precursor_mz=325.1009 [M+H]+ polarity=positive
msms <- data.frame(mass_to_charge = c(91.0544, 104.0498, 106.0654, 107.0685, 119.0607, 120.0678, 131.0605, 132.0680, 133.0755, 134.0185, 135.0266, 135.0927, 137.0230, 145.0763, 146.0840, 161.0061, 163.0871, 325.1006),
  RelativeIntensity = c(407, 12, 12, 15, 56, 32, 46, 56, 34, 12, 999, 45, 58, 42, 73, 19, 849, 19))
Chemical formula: C18H16N2O2S. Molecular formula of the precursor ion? C18H17N2O2S+. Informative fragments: 91.0544 = benzyl/tropylium. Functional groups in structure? amide, lactam, thioether, benzene ring. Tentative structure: CN1C(=O)CN(C(=O)C2CSc3ccccc32)c2ccccc21. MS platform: Bruker timsTOF Pro 2. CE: 20/40/60 eV combined. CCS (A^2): 170.1.
